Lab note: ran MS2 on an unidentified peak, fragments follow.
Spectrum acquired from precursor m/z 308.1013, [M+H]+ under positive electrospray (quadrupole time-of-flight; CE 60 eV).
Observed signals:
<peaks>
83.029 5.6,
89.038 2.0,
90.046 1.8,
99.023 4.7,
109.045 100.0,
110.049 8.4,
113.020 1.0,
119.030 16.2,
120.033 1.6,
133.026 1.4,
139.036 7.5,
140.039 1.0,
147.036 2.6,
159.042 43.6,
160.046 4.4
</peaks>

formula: C15H12F3N3O
smiles: C(F)(F)(F)c1ccc(Cn2nc(C)c(C)c(C#N)c2=O)cc1
name: 5,6-dimethyl-3-oxo-2-{[4-(trifluoromethyl)phenyl]methyl}-2,3-dihydropyridazine-4-carbonitrile
